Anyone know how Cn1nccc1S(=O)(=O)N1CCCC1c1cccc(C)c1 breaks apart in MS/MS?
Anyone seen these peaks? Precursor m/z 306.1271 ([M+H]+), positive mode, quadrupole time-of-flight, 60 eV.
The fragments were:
77.0391   103 / 79.0545   123 / 81.0454   130 / 82.0531   73 / 83.0607   120 / 91.0546   324
97.0399   83 / 103.0550   147 / 105.0704   999 / 115.0552   634 / 117.0703   189 / 127.0548   88
128.0627   367 / 129.0704   671 / 130.0783   574 / 143.0867   54 / 145.0078   79 / 145.1019   56
Ion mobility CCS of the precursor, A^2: 165.6
